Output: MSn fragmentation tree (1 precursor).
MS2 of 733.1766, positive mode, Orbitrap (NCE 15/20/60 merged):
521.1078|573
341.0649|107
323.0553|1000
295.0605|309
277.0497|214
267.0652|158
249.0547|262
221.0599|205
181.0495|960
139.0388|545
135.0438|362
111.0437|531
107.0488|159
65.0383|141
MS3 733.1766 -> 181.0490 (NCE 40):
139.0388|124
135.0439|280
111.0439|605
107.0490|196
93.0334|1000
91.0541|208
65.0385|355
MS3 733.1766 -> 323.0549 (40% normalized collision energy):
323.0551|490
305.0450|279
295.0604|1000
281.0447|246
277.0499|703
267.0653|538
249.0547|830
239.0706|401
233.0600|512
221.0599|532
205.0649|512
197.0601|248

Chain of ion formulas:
C37H33O16+ -(C28H24O12)-> C9H9O4+
C37H33O16+ -(C19H22O10)-> C18H11O6+
Adduct	[M+H]+
Formula	C37H32O16
Class	Phenylpropanoids and polyketides / 2-arylbenzofuran flavonoids
Smiles	C(c1ccc(O)c(O)c1)C(OC(=O)C1c2c(C=CC(=O)OC(Cc3ccc(O)c(O)c3)C(=O)O)ccc(O)c2OC1c1ccc(O)c(O)c1)C(=O)OC
Name	9''-Methyl salvianolate B
